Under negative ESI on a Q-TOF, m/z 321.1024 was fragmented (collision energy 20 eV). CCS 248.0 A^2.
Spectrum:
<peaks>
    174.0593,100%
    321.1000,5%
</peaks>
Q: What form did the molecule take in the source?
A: [M-H]-
Q: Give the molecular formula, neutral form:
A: C14H18N4O3S
Q: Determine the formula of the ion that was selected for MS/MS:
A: C14H17N4O3S-
Q: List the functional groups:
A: sulfonamide, pyridine
Q: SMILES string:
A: CC(C)C(NS(=O)(=O)C1CC1)c1nc(-c2ccncc2)no1
Q: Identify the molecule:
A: N-[(1R)-2-methyl-1-[3-(pyridin-4-yl)-1,2,4-oxadiazol-5-yl]propyl]cyclopropanesulfonamide
